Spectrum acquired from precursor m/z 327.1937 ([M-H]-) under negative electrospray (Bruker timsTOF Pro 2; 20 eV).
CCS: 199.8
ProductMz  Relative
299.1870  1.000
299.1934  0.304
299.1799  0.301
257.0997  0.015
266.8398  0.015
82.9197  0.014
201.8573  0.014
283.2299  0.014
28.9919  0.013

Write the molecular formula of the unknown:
C17H24N6O
List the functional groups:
amide; tertiary amine; benzene ring; piperidine
Putative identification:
N-({4-[(4-methylpiperidin-1-yl)methyl]phenyl}methyl)-2-(1H-1,2,3,4-tetrazol-1-yl)acetamide
Candidate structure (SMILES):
CC1CCN(Cc2ccc(CNC(=O)Cn3cnnn3)cc2)CC1
